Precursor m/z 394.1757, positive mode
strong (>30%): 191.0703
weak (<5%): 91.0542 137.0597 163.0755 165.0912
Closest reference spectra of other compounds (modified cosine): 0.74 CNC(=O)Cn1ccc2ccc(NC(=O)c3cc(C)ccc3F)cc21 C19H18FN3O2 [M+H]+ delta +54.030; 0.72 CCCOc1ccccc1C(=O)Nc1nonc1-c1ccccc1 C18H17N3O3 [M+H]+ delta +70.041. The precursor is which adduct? [M+H]+. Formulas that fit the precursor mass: C22H23N3O4 (-1.1 ppm), C16H32N3O2PS2 (+2.7 ppm), C22H26ClF2NO (+3.4 ppm); 46 CHNOPSFCl formulas within 5 ppm. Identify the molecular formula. C22H23N3O4. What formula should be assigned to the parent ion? C22H24N3O4+. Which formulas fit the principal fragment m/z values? 191.0703 C11H11O3+; 163.0755 C10H11O2+. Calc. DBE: 13. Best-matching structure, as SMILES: C=CCOc1cc(OC)ccc1C(=O)NC(C)c1nc(Cc2ccccc2)no1. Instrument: Orbitrap ID-X. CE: NCE 20%.
